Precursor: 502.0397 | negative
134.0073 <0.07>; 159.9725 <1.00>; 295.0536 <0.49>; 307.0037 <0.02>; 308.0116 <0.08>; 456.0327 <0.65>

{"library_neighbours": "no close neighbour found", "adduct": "[M+HCOO]-", "candidate_formulas": "C22H17Cl2N3O2S (-0.8 ppm), C15H16ClF4N5OS2 (-1.3 ppm), C28H11NO4S (+1.4 ppm), C10H17Cl2F3N7O4P (+1.4 ppm), C18H15ClF6NO2P (-4.0 ppm); 189 CHNOPSFCl formulas within 5 ppm", "formula": "C22H17Cl2N3O2S", "name": "diflapolin", "smiles": "Cc1cc(OCc2nc3ccccc3s2)ccc1NC(=O)Nc1ccc(Cl)c(Cl)c1", "instrument": "Orbitrap ID-X", "collision_energy": "NCE 15%"}
